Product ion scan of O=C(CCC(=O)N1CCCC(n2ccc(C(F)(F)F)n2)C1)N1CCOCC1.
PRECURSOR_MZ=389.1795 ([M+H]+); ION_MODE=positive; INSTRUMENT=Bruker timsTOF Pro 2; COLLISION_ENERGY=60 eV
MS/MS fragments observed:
mass=70.030, height=15 "C3H4NO+" | mass=84.082, height=49 "C5H10N+" | mass=88.077, height=14 "C4H10NO+" | mass=114.056, height=53 "C5H8NO2+" | mass=138.092, height=25 | mass=142.087, height=100 "C7H12NO2+" | mass=166.086, height=16 "C9H12NO2+" | mass=170.082, height=81 "C8H12NO3+"
Collision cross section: 182.3
